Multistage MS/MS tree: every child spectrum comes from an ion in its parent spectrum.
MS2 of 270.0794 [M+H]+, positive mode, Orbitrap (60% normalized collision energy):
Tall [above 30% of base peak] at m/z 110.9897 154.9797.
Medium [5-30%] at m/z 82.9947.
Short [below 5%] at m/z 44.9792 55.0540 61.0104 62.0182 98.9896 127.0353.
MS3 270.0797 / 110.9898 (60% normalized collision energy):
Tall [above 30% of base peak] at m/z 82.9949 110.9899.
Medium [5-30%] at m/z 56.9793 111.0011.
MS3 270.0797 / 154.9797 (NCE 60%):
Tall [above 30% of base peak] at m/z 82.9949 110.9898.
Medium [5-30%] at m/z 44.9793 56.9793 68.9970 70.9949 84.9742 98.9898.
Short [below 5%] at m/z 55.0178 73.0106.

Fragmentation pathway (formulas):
C12H16NO4S+, minus C7H13NO3 gives C5H3OS+
C12H16NO4S+, minus C6H13NO gives C6H3O3S+
{"formula": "C12H15NO4S", "smiles": "CCC1COCCN1C(=O)c1ccc(C(=O)O)s1"}
